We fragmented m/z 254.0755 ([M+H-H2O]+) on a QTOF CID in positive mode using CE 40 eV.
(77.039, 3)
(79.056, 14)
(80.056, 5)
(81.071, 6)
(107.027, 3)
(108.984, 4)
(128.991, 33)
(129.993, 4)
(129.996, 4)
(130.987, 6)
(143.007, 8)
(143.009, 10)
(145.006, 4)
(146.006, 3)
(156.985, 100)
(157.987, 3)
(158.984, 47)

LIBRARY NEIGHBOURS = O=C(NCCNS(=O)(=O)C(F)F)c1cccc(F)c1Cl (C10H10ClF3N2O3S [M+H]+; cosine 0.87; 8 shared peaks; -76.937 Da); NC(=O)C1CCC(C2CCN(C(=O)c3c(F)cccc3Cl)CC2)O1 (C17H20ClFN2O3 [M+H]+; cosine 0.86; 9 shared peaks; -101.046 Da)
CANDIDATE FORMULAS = C14H13N3OS (+3.2 ppm), C13H15ClFNO2 (+4.6 ppm), C8H15F2N3O3S (-5.3 ppm), C15H14NO2P (+9.5 ppm); 27 CHNOPSFCl formulas within 10 ppm
FORMULA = C13H15ClFNO2
FRAGMENTS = 156.985 C7H3ClFO+; 128.991 C6H3ClF+; 108.984 C6H2Cl+; 81.071 C6H9+; 77.039 C6H5+
SMILES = Fc1ccc(Cl)cc1C(=O)NCCC1CCCO1
